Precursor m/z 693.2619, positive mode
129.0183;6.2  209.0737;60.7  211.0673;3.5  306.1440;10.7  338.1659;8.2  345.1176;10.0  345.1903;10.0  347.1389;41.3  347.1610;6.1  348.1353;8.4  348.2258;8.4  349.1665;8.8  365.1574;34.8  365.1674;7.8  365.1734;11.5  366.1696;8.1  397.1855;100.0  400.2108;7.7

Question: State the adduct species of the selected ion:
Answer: [2M+H]+
Question: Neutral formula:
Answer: C14H20F2N4O2S
Question: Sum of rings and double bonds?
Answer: 6
Question: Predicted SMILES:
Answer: O=C(CNC(=O)Nc1ncc(C2CCCCC2)s1)NCC(F)F
Question: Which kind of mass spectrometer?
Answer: Bruker timsTOF Pro 2
Question: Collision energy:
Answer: 20/40/60 eV combined
Question: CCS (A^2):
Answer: 263.3
